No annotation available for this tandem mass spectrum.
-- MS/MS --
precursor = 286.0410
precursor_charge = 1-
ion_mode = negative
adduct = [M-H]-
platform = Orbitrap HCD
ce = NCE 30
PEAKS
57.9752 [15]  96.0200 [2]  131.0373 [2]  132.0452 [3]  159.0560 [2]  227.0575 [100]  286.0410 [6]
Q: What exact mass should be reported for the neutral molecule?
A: 287.0477
Q: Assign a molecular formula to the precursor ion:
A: C12H8N5O2S-
Q: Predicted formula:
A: C12H9N5O2S
Q: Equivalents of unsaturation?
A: 11
Q: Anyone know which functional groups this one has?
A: amide, benzene ring
Q: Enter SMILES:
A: O=C(Cn1ncc2ccccc2c1=O)Nc1nncs1
